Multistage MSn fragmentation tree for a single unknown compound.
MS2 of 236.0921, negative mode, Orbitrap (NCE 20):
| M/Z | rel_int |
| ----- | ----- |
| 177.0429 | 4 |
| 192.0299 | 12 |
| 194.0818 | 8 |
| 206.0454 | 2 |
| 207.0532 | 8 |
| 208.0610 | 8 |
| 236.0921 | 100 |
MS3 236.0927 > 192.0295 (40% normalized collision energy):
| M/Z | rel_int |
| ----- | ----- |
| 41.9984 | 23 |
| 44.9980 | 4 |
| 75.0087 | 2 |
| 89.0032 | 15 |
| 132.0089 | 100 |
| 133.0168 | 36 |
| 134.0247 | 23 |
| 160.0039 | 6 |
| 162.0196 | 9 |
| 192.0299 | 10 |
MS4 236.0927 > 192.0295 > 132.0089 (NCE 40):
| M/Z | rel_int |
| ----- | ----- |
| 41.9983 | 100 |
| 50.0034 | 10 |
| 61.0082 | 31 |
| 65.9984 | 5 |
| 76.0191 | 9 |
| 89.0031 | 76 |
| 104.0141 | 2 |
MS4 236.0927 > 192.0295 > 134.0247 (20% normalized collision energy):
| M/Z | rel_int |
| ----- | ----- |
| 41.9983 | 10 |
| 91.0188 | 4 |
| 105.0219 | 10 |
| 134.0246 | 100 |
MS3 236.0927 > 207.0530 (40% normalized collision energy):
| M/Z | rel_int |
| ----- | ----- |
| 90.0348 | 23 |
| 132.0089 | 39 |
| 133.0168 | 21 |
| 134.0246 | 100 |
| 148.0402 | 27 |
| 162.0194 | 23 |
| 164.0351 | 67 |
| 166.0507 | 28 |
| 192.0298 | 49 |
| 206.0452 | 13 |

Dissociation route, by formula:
C12H14NO4- -(C3H8)-> C9H6NO4- -(C2H4O2)-> C7H2NO2-
C12H14NO4- -(C3H8)-> C9H6NO4- -(C2H2O2)-> C7H4NO2-
C12H14NO4- -(C2H5)-> C10H9NO4-
Question: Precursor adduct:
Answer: [M-H]-
Question: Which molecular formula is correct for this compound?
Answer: C12H15NO4
Question: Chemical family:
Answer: Benzene and substituted derivatives / Benzoic acids and derivatives
Question: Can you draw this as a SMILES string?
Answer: CCOc1cc(NC(C)=O)ccc1C(=O)OC
Question: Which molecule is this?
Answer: Ethopabate
